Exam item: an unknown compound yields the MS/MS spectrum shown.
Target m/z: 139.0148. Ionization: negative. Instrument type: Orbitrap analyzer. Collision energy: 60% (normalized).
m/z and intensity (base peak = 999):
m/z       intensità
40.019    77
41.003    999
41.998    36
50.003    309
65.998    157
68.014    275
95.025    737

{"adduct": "[M-H]-", "formula": "C5H4N2O3", "smiles": "O=C(O)c1c[nH]ncc1=O"}
